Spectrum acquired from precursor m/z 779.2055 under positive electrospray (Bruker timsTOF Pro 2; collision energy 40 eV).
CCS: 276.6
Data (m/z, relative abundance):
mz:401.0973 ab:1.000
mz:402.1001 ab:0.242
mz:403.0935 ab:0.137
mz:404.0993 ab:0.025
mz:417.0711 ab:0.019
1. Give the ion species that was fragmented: [2M+Na]+
2. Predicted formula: C18H22N2O3S2
